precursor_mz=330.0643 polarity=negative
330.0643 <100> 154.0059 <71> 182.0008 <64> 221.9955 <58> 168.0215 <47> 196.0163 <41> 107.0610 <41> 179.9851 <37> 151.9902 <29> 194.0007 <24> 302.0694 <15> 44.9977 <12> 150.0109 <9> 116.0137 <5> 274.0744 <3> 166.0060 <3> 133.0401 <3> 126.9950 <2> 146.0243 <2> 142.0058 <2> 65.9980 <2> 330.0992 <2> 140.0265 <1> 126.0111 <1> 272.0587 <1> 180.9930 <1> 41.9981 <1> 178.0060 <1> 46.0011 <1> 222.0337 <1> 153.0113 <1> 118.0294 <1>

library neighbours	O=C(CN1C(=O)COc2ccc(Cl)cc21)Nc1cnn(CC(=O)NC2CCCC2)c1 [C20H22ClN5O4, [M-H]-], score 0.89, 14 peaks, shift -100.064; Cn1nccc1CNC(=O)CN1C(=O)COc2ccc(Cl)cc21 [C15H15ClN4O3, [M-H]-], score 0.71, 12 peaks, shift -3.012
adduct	[M-H]-
candidate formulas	C12H12F3N5OS (+0.3 ppm), C10H14F4N3O3P (+2.1 ppm), C16H14ClN3O3 (-2.4 ppm), C9H10F5N5O3 (+3.6 ppm), C11H11F2N5O5 (-3.8 ppm); 38 CHNOPSFCl formulas within 5 ppm
formula	C16H14ClN3O3
fragments	221.9955 C10H5ClNO3-; 196.0163 C9H7ClNO2-; 182.0008 C8H5ClNO2-; 168.0215 C8H7ClNO-; 154.0059 C7H5ClNO-
groups	amide; lactam; benzene ring; pyridine; aryl chloride
smiles	Cc1ccncc1NC(=O)CN1C(=O)COc2ccc(Cl)cc21
instrument	Orbitrap ID-X
collision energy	NCE 20/30/60 merged
